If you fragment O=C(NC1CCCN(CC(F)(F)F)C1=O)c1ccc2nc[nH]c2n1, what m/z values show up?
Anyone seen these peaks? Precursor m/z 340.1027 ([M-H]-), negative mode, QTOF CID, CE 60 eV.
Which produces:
91.0301 9
116.0250 3
117.0332 8
118.0412 100
CCS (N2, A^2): 178.2
